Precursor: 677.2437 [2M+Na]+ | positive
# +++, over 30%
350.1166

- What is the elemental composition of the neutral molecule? C19H18FNO3
- Which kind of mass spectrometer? Bruker timsTOF Pro 2
- Which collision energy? stepped 20/40/60 eV
- CCS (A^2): 251.8
